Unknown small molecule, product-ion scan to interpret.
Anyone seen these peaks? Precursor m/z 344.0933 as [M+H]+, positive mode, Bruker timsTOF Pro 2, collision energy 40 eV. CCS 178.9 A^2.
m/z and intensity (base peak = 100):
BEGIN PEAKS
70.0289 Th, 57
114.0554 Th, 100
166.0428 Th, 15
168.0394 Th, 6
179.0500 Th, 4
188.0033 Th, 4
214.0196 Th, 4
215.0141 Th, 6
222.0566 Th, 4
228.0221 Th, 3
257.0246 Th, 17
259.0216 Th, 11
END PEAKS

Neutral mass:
343.0854
Molecular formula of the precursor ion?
C15H20Cl2N3O2+
Base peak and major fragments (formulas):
257.0246 C11H11Cl2N2O+; 215.0141 C9H9Cl2N2+; 214.0196 C10H10Cl2N+; 188.0033 C8H8Cl2N+; 166.0428 C9H9ClN+; 114.0554 C5H8NO2+; 70.0289 C3H4NO+
Which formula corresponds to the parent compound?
C15H19Cl2N3O2
What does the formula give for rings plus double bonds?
7
Assigned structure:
O=C(N1CCOCC1)N1CCN(c2ccc(Cl)c(Cl)c2)CC1
